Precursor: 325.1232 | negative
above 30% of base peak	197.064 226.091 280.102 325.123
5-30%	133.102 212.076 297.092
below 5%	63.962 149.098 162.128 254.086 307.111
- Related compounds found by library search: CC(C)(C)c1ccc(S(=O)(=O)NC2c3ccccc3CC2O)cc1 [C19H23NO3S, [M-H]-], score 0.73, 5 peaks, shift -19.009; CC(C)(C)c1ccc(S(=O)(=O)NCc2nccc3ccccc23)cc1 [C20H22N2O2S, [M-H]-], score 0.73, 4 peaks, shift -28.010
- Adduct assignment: [M-H]-
- Formula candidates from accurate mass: C13H16F2N6O2 (+0.6 ppm), C15H22N2O4S (+1.4 ppm), C10H23ClN6O2S (+4.0 ppm), C7H18F4N6O4 (-6.4 ppm), C10H20F2N6O2S (-9.7 ppm); 53 CHNOPSFCl formulas within 10 ppm
- Provide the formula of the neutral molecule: C15H22N2O4S
- Report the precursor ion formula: C15H21N2O4S-
- Assign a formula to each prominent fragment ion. 297.092 C13H17N2O4S-, 280.102 C14H18NO3S-, 226.091 C11H16NO2S-, 197.064 C10H13O2S-, 133.102 C10H13-
- Putative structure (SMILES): CCC(C)c1ccc(S(=O)(=O)N2CCC(O)(C(N)=O)C2)cc1
- Instrument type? Bruker timsTOF Pro 2
- Energy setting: 20/40/60 eV combined
- CCS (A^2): 177.0
